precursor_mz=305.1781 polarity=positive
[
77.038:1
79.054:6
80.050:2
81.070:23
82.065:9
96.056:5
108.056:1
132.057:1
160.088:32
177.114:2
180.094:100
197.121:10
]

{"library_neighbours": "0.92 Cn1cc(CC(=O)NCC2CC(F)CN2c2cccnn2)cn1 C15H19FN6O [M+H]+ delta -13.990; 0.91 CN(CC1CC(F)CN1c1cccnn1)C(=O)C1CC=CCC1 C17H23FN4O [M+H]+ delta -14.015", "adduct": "[M+H]+", "formula": "C16H21FN4O", "rdbe": "8", "groups": "amide, pyrrolidine", "smiles": "O=C(NCC1CC(F)CN1c1cccnn1)C1CC=CCC1", "name": "N-{[(2S,4S)-4-fluoro-1-(pyridazin-3-yl)pyrrolidin-2-yl]methyl}cyclohex-3-ene-1-carboxamide", "instrument": "Bruker timsTOF Pro 2", "collision_energy": "40 eV", "ccs": "171.8"}
